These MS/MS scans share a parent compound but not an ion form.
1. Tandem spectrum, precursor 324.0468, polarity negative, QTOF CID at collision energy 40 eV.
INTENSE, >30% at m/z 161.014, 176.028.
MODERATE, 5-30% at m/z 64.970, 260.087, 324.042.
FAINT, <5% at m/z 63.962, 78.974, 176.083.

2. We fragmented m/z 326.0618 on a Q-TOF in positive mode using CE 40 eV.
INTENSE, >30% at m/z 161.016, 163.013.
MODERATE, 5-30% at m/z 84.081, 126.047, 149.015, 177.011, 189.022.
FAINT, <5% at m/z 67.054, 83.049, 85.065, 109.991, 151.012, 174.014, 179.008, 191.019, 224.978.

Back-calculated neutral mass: 325.0541 from 324.0468 as [M-H]-, 325.0545 from 326.0618 as [M+H]+.
Formula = C15H16ClNO3S
Fragments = from the [M-H]- precursor, 64.970 HO2S-
Smiles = O=S(=O)(NCC1CCCO1)c1ccc(Cl)c2ccccc12
